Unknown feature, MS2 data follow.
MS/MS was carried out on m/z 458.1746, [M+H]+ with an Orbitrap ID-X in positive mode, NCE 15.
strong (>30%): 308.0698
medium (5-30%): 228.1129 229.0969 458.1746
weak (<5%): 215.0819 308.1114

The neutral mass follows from [M+H]+ as 458.1746 - 1.0073 = 457.1673 Da.
Of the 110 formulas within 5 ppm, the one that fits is C23H27N3O5S (+0.4 ppm, RDBE 12).
So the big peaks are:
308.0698 C13H14N3O4S+, loss of C10H14O
229.0969 C13H13N2O2+, loss of C10H15NO3S
228.1129 C13H14N3O+, loss of C10H14O4S
Record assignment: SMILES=Cc1c(S(=O)(=O)NCCn2nc(-c3ccc(OC)cc3)ccc2=O)cc(C)c(OC)c1C; formula=C23H27N3O5S
